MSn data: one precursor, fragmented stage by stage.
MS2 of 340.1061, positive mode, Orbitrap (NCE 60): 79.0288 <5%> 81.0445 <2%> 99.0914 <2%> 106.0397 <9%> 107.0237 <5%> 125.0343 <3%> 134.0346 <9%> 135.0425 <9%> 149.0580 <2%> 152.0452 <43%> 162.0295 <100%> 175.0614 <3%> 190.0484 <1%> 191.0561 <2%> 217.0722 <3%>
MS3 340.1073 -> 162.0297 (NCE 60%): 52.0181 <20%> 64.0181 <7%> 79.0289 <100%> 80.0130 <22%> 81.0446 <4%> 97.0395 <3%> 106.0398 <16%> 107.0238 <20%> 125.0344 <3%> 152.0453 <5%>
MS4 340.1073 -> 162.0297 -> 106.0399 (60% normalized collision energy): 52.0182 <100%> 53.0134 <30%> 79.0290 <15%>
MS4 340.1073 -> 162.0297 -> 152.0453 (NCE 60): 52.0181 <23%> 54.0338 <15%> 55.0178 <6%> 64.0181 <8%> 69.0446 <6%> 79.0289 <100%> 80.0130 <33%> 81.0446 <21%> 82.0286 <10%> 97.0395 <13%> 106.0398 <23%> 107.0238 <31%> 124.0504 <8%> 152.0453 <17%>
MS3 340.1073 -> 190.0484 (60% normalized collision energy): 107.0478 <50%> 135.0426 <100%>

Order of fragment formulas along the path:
C13H18N5O4S+ -(C6H14N2O2S)-> C7H4N3O2+ -(C2O2)-> C5H4N3+
C13H18N5O4S+ -(C5H12NO2S)-> C8H6N4O2+
1. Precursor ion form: [M+H]+
2. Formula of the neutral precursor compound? C13H17N5O4S
3. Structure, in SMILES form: CC1CN(C(=O)c2cnc3[nH]c(=O)[nH]c3c2)CCN1S(C)(=O)=O
